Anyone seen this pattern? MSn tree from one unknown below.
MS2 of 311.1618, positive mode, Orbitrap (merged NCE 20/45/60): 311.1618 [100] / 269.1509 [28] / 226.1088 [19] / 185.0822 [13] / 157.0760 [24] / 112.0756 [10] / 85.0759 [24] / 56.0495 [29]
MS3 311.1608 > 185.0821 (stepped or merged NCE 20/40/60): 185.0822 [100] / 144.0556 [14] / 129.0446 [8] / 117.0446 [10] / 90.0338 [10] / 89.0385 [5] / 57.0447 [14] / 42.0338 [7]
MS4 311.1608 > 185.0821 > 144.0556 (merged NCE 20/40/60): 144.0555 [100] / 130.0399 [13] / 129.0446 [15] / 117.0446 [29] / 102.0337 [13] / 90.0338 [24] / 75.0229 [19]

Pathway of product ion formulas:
C16H19N6O+ -(C6H10N2O)-> C10H9N4+ -(C2H3N)-> C8H6N3+
{"adduct": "[M+H]+", "formula": "C16H18N6O", "smiles": "CC(=O)N1CCN(c2nn3c(C)nnc3c3ccccc23)CC1"}
